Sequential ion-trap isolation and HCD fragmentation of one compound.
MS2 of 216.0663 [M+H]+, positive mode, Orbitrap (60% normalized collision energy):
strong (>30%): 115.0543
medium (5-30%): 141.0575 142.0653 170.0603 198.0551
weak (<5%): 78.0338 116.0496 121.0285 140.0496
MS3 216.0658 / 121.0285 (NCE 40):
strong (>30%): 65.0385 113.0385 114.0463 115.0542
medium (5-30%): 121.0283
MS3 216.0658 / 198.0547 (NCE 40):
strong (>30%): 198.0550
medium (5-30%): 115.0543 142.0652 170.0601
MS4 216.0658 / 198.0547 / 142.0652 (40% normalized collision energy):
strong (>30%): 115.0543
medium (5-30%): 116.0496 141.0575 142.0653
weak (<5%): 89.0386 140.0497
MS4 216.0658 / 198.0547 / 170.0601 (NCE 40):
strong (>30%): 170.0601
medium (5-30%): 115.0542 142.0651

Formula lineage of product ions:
C12H10NO3+, minus H2O gives C12H8NO2+, minus C2O2 gives C10H8N+
C12H10NO3+, minus H2O gives C12H8NO2+, minus CO gives C11H8NO+
Assigned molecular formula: C12H9NO3. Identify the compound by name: 3-phenoxypyridine-2-carboxylic acid. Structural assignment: O=C(O)c1ncccc1Oc1ccccc1.
